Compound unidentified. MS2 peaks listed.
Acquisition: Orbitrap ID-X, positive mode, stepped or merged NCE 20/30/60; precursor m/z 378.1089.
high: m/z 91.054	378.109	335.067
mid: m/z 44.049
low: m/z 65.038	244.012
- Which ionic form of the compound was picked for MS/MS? [M+H]+
- Monoisotopic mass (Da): 377.1020
- Which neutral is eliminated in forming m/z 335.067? C2H5N
- What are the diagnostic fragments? 91.054 = benzyl/tropylium
- Elemental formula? C21H19N3S2
- Output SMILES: CN1CCc2nc(SCc3ccccc3)c(C#N)c(-c3cccs3)c2C1
